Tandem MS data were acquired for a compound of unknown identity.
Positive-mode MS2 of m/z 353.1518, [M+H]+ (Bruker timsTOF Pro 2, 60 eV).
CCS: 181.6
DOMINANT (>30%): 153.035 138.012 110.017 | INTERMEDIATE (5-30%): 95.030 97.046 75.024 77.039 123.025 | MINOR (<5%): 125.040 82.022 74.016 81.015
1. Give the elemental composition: C17H21FN2O5
2. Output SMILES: COc1cccc(F)c1C(=O)N1CCN(C2(C(=O)O)CCOC2)CC1
